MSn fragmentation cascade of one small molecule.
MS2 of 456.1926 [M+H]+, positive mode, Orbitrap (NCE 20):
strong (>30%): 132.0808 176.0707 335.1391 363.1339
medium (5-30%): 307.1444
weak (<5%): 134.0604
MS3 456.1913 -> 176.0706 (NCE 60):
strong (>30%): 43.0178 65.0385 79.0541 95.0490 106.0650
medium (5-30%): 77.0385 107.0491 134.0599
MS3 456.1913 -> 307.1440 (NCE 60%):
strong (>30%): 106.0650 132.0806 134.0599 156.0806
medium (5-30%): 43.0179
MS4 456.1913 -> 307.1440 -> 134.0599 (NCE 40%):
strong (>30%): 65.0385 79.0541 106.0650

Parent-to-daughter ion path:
C27H26N3O4+ -(C17H16N2O2)-> C10H10NO2+
C27H26N3O4+ -(C8H7NO2)-> C19H19N2O2+ -(C11H11NO)-> C8H8NO+
FORMULA	C27H25N3O4
SMILES	CC(=O)N1CC(C(=O)N2c3ccccc3CCC2C(=O)Nc2ccccc2)Oc2ccccc21
